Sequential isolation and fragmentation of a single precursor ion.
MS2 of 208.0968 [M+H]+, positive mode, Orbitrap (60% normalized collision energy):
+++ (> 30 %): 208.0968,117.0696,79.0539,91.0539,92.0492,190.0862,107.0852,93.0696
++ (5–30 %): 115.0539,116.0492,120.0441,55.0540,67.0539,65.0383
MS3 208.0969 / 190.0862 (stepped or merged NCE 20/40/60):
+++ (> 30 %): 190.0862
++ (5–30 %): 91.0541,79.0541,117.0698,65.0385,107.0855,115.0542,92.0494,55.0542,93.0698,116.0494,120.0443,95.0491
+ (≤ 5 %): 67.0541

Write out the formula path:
C11H14NO3+, minus H2O gives C11H12NO2+
What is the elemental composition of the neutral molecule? C11H13NO3
Proposed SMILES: O=c1[nH]c2c(cc1C(=O)O)CCCCC2
